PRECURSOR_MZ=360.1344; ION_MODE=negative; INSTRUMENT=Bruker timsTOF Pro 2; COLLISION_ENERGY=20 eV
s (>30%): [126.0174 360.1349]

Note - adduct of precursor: [M-H]-. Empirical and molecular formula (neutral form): C16H19F4N3O2. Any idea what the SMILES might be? O=C(CC(F)(F)F)NCCC(=O)N1CCN(c2ccc(F)cc2)CC1.
